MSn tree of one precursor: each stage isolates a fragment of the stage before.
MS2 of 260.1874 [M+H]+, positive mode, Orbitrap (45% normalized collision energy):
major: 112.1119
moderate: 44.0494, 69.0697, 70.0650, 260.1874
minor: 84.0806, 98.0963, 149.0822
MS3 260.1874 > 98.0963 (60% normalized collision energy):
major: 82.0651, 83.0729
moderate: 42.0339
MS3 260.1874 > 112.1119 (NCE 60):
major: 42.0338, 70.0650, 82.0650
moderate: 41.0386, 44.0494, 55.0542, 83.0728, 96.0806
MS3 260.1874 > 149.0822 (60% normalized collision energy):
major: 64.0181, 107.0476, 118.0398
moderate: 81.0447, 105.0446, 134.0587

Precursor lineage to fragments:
C14H22N5+ -(C8H10N4)-> C6H12N+
C14H22N5+ -(C7H8N4)-> C7H14N+
C14H22N5+ -(C7H13N)-> C7H9N4+
FORMULA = C14H21N5
SMILES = CC1CCN(C)CC1N(C)c1ncnc2[nH]ccc12
